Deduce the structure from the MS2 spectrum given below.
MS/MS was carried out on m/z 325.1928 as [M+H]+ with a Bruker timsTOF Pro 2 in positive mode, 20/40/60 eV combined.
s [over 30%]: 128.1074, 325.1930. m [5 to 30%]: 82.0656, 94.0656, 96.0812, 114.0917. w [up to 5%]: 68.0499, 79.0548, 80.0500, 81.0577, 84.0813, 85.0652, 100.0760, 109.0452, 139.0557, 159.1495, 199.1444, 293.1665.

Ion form [M+H]+; neutral M computed as 325.1928 - 1.0073 = 324.1855.
The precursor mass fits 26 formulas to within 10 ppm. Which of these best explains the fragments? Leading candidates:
C17H25FN2O3 +1.9 ppm, 100%
C17H28N2O2S -5.0 ppm, 95%
C20H24N2O2 +5.4 ppm, 95%
C10H22F2N8O2 +6.6 ppm, 95%
A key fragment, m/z 109.0452, matches C7H6F+ derived from C17H25FN2O3 and has no counterpart in C20H24N2O2.
Fragment-based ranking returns C17H25FN2O3; error = +1.9 ppm, RDBE = 6.
Annotated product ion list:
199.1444 C10H19N2O2+, loss of C7H7FO
128.1074 C7H14NO+, loss of C10H12FNO2
114.0917 C6H12NO+, loss of C11H14FNO2
96.0812 C6H10N+, loss of C11H16FNO3
94.0656 C6H8N+, loss of C11H18FNO3
82.0656 C5H8N+, loss of C12H18FNO3
81.0577 C5H7N+, loss of C12H19FNO3
For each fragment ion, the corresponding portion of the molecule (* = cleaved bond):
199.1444 *CC(=O)N(C)CC1CC(OC)CN1C
128.1074 *CC1CC(OC)CN1C
114.0917 *C1CC(OC)CN1C
96.0812 *CC1CC(*)CN1C
All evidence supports C17H25FN2O3 with the connectivity COC1CC(CN(C)C(=O)COc2cc(C)ccc2F)N(C)C1.
